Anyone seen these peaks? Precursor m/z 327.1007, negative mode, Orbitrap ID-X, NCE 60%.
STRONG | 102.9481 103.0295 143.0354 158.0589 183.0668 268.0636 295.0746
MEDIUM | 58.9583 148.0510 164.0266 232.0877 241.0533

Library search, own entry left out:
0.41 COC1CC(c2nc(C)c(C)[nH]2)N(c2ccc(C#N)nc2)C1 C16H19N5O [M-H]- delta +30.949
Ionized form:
[M-H]-
Which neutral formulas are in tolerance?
C11H18F2N2O7 (-0.7 ppm), C17H17ClN4O (-3.4 ppm), C8H18F2N8S2 (+4.8 ppm); 36 CHNOPSFCl formulas within 5 ppm
Formula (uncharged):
C17H17ClN4O
Fragmentation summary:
295.0746 C16H12ClN4-, 268.0636 C15H11ClN3-, 183.0668 C10H7N4-, 164.0266 C9H7ClN-, 158.0589 C8H6N4-, 143.0354 C7H3N4-
In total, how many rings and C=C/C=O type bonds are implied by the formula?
11
Write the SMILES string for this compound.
COC(C)(CNc1ncnc2cnccc12)c1cccc(Cl)c1
